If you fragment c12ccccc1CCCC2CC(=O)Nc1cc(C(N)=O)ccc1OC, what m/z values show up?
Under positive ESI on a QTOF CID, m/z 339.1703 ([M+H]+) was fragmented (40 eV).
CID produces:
{"msms": {"131.086": [100, "C10H11+"],"124.076": [47, "C7H10NO+"],"91.054": [11, "C7H7+"],"167.082": [11, "C8H11N2O2+"],"92.050": [7, "C6H6N+"],"129.070": [7, "C10H9+"],"109.053": [5, "C6H7NO+"],"150.056": [4, "C8H8NO2+"],"152.059": [2, "C7H8N2O2+"],"145.102": [2, "C11H13+"]}}
